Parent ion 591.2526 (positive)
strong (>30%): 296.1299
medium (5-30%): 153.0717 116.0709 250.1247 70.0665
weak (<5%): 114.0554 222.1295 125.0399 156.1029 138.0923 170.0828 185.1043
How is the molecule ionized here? [2M+H]+
Formula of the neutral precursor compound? C15H18FNO4
Which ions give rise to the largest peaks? 116.0709 C5H10NO2+; 114.0554 C5H8NO2+; 70.0665 C4H8N+
Substructure-indicative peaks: 70.0665 = pyrrolinium (proline/pyrrolidine immonium)
Molecular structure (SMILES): CCC(Oc1ccccc1F)C(=O)N1CCCC1C(=O)O
Which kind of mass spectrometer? Bruker timsTOF Pro 2
CE: 20/40/60 eV combined
CCS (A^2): 224.7
